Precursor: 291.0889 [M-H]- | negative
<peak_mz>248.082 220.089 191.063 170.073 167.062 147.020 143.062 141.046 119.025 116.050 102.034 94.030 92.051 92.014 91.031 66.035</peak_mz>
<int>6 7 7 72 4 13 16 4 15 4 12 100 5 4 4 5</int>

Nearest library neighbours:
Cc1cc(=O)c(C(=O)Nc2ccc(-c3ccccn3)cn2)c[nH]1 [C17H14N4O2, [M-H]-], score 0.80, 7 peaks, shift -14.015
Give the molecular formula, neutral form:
C16H12N4O2
Q: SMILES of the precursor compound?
n1ccccc1-c1ccc(NC(=O)c2cncc(O)c2)nc1
Instrument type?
Bruker timsTOF Pro 2
Collision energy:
60 eV
Collision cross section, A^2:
175.6
